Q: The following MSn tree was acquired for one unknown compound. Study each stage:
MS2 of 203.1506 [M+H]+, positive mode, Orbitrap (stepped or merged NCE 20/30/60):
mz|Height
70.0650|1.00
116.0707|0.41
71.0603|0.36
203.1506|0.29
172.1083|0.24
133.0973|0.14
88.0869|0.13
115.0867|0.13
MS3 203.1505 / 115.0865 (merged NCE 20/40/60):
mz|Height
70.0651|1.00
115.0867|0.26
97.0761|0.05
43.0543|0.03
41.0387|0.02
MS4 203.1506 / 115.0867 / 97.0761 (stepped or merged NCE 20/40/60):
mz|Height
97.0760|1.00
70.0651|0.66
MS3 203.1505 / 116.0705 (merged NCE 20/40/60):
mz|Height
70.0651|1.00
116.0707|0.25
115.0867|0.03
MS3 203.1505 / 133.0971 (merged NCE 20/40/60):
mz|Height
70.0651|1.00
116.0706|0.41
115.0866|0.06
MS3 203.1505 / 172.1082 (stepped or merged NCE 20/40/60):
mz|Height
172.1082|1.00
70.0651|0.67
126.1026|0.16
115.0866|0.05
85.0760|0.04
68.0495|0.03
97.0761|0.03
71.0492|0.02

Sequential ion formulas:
C8H19N4O2+, minus C3H8N2O gives C5H11N2O+, minus H2O gives C5H9N2+
C8H19N4O2+, minus C3H9N3 gives C5H10NO2+
C8H19N4O2+, minus C3H6N2 gives C5H13N2O2+
C8H19N4O2+, minus CH5N gives C7H14N3O2+
- Formula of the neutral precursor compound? C8H18N4O2
- Chemical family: Amino acids, peptides, and analogues
- Top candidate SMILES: CN=C(NC)NCCCC(N)C(=O)O
- Give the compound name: Symmetric dimethylarginine
